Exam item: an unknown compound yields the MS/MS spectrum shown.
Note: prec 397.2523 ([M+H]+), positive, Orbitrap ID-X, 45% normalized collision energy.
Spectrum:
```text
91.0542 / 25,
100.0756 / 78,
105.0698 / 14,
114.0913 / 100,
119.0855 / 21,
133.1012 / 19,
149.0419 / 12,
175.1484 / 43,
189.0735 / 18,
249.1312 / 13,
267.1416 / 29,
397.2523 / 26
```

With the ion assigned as [M+H]+, the free molecule has mass 397.2523 - 1.0073 = 396.2450.
Got 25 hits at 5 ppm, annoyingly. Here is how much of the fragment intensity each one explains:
C19H30F2N6O +0.3 ppm, 89%
C21H36N2O3S +0.9 ppm, 100%
C13H32N8O6 +1.4 ppm, 62%
C14H33FN8O2S +4.8 ppm, 59%
Only C21H36N2O3S explains m/z 189.0735, assigning it to C12H13S+; C19H30F2N6O does not.
Top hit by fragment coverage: C21H36N2O3S [+0.9 ppm, RDBE 5]
Major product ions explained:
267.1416 C15H23O2S+, loss of C6H14N2O
249.1312 C15H21OS+, loss of C6H16N2O2
189.0735 C12H13S+, loss of C9H24N2O3
114.0913 C6H12NO+, loss of C15H25NO2S
100.0756 C5H10NO+, loss of C16H27NO2S; methylene-morpholinium
91.0542 C7H7+, loss of C14H30N2O3S; benzyl/tropylium
Putative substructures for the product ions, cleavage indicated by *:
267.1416 *S(=O)(=O)c1c(C(C)C)cc(C(C)C)cc1C(C)C
114.0913 *CCN1CCOCC1
100.0756 *CN1CCOCC1
The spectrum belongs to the C21H36N2O3S compound CC(C)c1cc(C(C)C)cc(C(C)C)c1S(=O)(=O)NCCN1CCOCC1.
